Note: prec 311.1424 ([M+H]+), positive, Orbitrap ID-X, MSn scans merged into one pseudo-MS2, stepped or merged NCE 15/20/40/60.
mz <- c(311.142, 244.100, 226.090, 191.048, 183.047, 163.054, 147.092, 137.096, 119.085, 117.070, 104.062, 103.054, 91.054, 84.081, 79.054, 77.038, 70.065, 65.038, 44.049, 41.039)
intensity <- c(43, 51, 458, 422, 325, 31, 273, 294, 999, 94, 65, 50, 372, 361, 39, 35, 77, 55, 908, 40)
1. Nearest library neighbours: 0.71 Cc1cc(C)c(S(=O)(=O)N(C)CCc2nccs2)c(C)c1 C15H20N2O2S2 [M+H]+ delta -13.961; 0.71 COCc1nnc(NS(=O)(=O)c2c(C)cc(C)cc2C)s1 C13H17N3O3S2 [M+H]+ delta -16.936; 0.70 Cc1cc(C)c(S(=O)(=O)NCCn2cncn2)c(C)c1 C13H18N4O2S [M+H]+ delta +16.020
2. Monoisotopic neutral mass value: 310.1351
3. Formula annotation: C15H22N2O3S
4. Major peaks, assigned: 226.090 C11H16NO2S+, 191.048 C6H11N2O3S+, 183.047 C9H11O2S+, 119.085 C9H11+, 44.049 C2H6N+
5. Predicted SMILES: Cc1cc(C)c(S(=O)(=O)N(C)CC(=O)NC2CC2)c(C)c1
6. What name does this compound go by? N-cyclopropyl-2-[(mesitylsulfonyl)(methyl)amino]acetamide
